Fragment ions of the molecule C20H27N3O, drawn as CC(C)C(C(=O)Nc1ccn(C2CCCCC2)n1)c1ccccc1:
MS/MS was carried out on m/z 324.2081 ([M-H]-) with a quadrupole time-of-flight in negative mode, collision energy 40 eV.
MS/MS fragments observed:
82.041 <27>; 108.020 <10>; 115.055 <3>; 117.034 <2>; 117.071 <100>; 131.086 <3>; 133.102 <83>; 164.120 <13>; 242.131 <4>; 324.208 <35>
Collision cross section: 184.6
